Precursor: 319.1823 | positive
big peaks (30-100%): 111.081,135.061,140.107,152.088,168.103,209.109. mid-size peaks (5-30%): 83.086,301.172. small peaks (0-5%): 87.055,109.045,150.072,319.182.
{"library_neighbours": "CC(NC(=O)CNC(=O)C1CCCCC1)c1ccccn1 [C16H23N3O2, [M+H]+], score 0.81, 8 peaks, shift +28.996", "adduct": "[M+H]+", "formula": "C18H23FN2O2", "fragments": "301.172 C18H22FN2O+; 209.109 C11H14FN2O+; 168.103 C9H14NO2+; 152.088 C9H11FN+; 140.107 C8H14NO+; 135.061 C9H8F+; 111.081 C7H11O+; 83.086 C6H11+", "diagnostic_ions": "109.045 = fluorobenzyl", "smiles": "O=C(CC1CCCC1)NCC(=O)NC1CC1c1ccc(F)cc1", "instrument": "Bruker timsTOF Pro 2", "collision_energy": "20 eV", "ccs": "187.9"}
